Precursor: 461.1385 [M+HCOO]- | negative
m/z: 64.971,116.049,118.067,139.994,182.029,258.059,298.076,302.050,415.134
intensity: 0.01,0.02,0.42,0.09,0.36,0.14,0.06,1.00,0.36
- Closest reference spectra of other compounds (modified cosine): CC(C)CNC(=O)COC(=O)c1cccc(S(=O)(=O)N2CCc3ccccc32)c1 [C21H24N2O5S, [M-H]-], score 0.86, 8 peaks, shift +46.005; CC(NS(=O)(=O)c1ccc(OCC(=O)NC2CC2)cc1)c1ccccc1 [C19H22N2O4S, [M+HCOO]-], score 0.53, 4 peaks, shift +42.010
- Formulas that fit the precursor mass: C21H24N2O5S (-0.7 ppm), C22H17FN6O2 (+1.4 ppm), C15H25N6O4PS (+1.8 ppm); 194 CHNOPSFCl formulas within 10 ppm
- Elemental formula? C21H24N2O5S
- what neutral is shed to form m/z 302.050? C7H13NO3
- Which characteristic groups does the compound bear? ester, amide, aniline nitrogen, sulfonamide, benzene ring
- Any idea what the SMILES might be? CC(C)(C)NC(=O)COC(=O)c1cccc(S(=O)(=O)N2CCc3ccccc32)c1
- Instrument: Bruker timsTOF Pro 2
- Energy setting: 20/40/60 eV combined
- CCS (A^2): 200.7
